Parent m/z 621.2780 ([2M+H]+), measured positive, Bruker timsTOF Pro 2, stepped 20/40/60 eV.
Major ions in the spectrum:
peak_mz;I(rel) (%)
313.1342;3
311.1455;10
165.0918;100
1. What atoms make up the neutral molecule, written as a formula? C15H22N2O3S
2. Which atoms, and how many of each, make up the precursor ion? C30H45N4O6S2+
3. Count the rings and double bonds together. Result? 6
4. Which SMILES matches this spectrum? S1CNC(C(=O)N(C)Cc2cc(OC)c(OC)cc2C)C1
5. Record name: (4S)-N-[(4,5-dimethoxy-2-methylphenyl)methyl]-N-methyl-1,3-thiazolidine-4-carboxamide
